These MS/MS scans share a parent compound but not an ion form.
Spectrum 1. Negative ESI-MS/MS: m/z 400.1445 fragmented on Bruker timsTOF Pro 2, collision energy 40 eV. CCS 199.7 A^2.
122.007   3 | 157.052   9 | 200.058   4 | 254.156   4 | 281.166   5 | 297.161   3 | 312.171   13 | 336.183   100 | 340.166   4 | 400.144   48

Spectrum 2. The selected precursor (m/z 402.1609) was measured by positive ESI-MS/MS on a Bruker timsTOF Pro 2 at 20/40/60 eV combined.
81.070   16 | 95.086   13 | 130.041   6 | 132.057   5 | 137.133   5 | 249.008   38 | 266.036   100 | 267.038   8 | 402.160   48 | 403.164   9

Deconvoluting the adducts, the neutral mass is 401.1518 from 400.1445 as [M-H]-, 401.1536 from 402.1609 as [M+H]+.
Formula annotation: C19H23N5O3S
Which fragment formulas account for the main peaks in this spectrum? from the [M-H]- precursor, 336.183 C19H22N5O-, 254.156 C17H20NO-, 200.058 C9H6N5O-, 157.052 C8H5N4-
Predicted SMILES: O=C(NC1CCCCC12CCCC2)c1ccc2c(c1)S(=O)(=O)Nc1ncnn1-2
